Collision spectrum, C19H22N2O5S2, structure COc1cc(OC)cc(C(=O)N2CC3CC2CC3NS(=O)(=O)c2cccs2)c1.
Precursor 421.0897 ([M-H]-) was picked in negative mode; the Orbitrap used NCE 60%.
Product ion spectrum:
	82.995  100 <C4H3S->
	146.957  91 <C4H3O2S2->
	63.962  46 <O2S->
	80.050  24 <C5H6N->
	161.968  22 <C4H4NO2S2->
	180.066  15 <C9H10NO3->
	232.097  14 <C13H14NO3->
	96.999  12 <C4H3NS->
	228.015  12 <C9H10NO2S2->
	187.984  11 <C6H6NO2S2->
	64.970  9 <HO2S->
	41.998  9 <CNO->
	259.108  9 <C14H15N2O3->
	421.089  6 <C19H21N2O5S2->
	77.965  5 <NO2S->
	216.066  3 <C12H10NO3->
	255.026  2 <C10H11N2O2S2->
	166.050  2 <C8H8NO3->
	246.112  2 <C14H16NO3->
	176.035  2 <C9H6NO3->
